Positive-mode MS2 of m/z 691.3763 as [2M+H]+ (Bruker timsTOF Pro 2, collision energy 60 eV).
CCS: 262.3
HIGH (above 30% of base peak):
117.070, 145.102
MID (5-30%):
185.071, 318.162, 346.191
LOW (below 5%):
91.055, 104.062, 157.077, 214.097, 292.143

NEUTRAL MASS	345.1841
FORMULA	C22H23N3O
SMILES	O=C(Cc1ccc(-n2cccn2)cc1)NCc1ccc(C2CCC2)cc1
